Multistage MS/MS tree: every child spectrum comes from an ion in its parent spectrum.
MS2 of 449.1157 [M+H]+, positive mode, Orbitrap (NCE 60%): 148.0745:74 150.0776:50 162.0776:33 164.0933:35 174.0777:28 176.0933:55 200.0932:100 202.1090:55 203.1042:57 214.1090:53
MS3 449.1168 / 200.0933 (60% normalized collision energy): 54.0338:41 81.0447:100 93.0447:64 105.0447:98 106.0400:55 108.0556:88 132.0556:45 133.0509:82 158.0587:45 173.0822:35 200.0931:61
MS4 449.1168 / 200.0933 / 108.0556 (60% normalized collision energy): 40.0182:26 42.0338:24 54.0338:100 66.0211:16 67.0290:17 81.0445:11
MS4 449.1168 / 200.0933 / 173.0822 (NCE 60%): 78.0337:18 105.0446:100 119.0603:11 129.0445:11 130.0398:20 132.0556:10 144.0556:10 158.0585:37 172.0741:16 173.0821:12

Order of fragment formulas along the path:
C19H22ClN6O3S+, minus C9H12ClNO3S gives C10H10N5+, minus CHN gives C9H9N4+
Neutral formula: C19H21ClN6O3S. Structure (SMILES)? COc1ccc(Cl)cc1S(=O)(=O)N1CC2CN(c3ncnc4c3ncn4C)CC2C1. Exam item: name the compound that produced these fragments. 6-[5-(5-chloro-2-methoxybenzenesulfonyl)-octahydropyrrolo[3,4-c]pyrrol-2-yl]-9-methyl-9H-purine.
